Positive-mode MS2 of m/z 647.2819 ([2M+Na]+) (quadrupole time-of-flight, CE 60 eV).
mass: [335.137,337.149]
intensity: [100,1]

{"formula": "C18H20N2O3"}
